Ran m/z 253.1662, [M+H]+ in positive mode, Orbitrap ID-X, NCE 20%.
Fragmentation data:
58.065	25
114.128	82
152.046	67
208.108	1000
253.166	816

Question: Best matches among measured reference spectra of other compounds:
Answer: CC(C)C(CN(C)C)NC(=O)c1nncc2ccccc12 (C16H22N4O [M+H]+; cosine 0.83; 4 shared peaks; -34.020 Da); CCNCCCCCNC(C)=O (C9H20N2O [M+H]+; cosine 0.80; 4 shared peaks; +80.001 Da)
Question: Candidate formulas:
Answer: C12H20N4O2 (+1.2 ppm), C9H21FN4O3 (-3.4 ppm), C7H21ClN8 (+4.6 ppm)
Question: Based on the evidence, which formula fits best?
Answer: C12H20N4O2
Question: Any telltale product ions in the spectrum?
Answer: 58.065 = dimethyliminium
Question: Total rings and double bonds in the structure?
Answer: 5
Question: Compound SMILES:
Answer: CN(C)CC(C)(C)CNc1ncc(C(=O)O)cn1
